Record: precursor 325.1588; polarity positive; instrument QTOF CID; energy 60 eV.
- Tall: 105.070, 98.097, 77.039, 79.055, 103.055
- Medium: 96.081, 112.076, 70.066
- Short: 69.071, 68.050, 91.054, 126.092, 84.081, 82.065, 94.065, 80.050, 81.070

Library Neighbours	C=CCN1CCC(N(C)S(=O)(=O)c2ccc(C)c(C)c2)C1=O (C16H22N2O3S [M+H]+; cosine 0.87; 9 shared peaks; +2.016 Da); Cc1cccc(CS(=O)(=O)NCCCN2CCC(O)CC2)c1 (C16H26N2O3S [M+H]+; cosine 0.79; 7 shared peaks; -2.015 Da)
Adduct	[M+H]+
Neutral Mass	324.1508
Candidate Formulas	C16H24N2O3S (+2.3 ppm), C14H29O4PS (-2.8 ppm), C15H26ClFO4 (+3.6 ppm), C12H24N2O8 (-5.4 ppm), C9H21FN8O2S (+7.1 ppm); 39 CHNOPSFCl formulas within 10 ppm
Formula	C16H24N2O3S
Precursor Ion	C16H25N2O3S+
Fragments	112.076 C6H10NO+; 105.070 C8H9+; 103.055 C8H7+; 98.097 C6H12N+; 96.081 C6H10N+; 79.055 C6H7+; 77.039 C6H5+; 70.066 C4H8N+
Groups	amide, sulfonamide, benzene ring, piperidine
Smiles	CC(=O)N1CCC(CNS(=O)(=O)c2cc(C)ccc2C)CC1
Name	N-[(1-acetylpiperidin-4-yl)methyl]-2,5-dimethylbenzene-1-sulfonamide
